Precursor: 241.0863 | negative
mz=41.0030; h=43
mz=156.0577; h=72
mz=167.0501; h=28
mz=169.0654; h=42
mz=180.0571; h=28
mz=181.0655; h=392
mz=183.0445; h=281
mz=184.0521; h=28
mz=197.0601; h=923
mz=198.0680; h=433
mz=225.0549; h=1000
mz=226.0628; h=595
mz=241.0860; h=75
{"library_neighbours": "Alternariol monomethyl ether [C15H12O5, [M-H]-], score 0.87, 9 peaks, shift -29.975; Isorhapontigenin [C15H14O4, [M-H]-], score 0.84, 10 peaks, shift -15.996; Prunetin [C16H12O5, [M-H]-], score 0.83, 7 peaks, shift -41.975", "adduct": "[M-H]-", "formula": "C15H14O3", "fragments": "226.0628 C14H10O3-; 225.0549 C14H9O3-; 198.0680 C13H10O2-; 197.0601 C13H9O2-; 181.0655 C13H9O-", "class": "Stilbenes", "np_class": "Shikimates and Phenylpropanoids; Stilbenoids; Monomeric stilbenes", "groups": "phenol, methoxy, benzene ring", "smiles": "COc1cc(O)cc(C=Cc2cccc(O)c2)c1", "name": "Thunalbene", "instrument": "Orbitrap ID-X", "collision_energy": "45% (normalized)"}
